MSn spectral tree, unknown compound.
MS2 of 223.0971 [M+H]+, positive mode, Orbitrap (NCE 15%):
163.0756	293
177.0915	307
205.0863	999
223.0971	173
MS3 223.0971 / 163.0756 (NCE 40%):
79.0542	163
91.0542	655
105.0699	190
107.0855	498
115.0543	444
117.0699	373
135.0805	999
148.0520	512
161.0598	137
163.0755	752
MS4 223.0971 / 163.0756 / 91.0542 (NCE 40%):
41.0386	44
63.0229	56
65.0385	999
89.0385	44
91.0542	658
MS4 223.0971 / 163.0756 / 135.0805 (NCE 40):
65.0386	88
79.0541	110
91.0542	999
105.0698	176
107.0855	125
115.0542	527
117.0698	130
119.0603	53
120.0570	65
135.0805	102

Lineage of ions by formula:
C12H15O4+, minus C2H4O2 gives C10H11O2+, minus C3H4O2 gives C7H7+
C12H15O4+, minus C2H4O2 gives C10H11O2+, minus CO gives C9H11O+
1. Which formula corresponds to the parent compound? C12H14O4
2. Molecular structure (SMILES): CC1=CC2=C(C)C(=O)C(C)(O)C(O)C2=CO1
